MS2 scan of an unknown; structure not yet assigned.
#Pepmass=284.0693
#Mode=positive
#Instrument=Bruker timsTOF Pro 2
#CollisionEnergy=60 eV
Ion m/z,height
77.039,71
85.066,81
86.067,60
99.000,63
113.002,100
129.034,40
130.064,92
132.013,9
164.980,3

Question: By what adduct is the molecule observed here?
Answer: [M+H]+
Question: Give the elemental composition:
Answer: C13H14ClNO4
Question: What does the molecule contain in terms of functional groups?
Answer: carboxylic acid; amide; benzene ring; aryl chloride
Question: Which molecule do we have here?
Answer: 2-chloro-5-(oxane-2-amido)benzoic acid
Question: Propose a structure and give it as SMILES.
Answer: c1(Cl)ccc(NC(=O)C2CCCCO2)cc1C(=O)O
